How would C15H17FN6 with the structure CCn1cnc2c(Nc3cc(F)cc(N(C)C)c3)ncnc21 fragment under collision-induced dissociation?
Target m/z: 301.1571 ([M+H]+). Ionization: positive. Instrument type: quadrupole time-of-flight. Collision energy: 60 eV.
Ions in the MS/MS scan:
big peaks (>30%): 257.095 228.069 242.073 285.126
mid-size peaks (5-30%): 230.084 256.096 270.103 237.090 210.078 139.067 153.083 119.036
Collision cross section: 173.4
